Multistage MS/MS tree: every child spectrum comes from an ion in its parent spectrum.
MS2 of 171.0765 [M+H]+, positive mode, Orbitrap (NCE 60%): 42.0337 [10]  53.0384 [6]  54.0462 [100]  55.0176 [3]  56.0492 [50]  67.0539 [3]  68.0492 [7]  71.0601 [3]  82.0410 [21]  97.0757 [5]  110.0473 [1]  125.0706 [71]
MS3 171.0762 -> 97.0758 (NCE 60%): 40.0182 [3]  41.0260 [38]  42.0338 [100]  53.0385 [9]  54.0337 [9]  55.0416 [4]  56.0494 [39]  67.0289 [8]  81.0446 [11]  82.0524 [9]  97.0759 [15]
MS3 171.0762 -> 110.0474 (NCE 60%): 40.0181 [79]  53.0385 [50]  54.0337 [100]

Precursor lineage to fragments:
C7H11N2O3+ -(C2H2O3)-> C5H9N2+
C7H11N2O3+ -(C2H5O2)-> C5H6N2O+
Formula: C7H10N2O3
Smiles: CC1=NN(C)C(=O)C1CC(=O)O
